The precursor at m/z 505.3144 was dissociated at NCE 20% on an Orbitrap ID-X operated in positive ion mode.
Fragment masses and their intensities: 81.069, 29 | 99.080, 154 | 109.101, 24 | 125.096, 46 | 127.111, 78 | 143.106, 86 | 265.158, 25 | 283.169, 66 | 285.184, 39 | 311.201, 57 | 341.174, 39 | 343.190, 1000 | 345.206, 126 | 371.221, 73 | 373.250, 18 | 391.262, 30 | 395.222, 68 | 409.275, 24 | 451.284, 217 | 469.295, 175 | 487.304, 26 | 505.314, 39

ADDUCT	[M+H-H2O]+
NEUTRAL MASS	522.3193
PRECURSOR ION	C29H45O7+
NEUTRAL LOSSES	H4O2 (two waters) to 469.295
FORMULA	C29H46O8
RDBE	7
GROUPS	ester; ketone; alcohol; steroid-type tetracycle
SMILES	C(C)(C)(O)CCC(O)C(C)(O)C1CCC2(O)C3=CC(=O)C4CC(O)C(OC(C)=O)CC4(C)C3CCC12C
NAME	2-O-Acetyl-20-hydroxyecdysone
REPORTED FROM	Rhaponticum carthamoides
